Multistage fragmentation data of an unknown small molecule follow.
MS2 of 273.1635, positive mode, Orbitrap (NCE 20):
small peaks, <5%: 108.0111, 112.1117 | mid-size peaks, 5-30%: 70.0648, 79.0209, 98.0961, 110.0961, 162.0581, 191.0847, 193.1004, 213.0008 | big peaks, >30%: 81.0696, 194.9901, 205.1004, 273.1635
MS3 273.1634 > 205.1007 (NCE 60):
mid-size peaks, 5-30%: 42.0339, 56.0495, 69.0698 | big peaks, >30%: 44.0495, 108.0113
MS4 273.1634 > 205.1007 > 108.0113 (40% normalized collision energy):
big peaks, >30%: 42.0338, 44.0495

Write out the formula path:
C13H25N2O2S+ -(C5H8)-> C8H17N2O2S+ -(C6H11N)-> C2H6NO2S+
1. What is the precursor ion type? [M+H-H2O]+
2. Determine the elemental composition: C13H26N2O3S
3. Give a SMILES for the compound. CC1CCN(S(=O)(=O)N(C)CC2(O)CCCC2)CC1
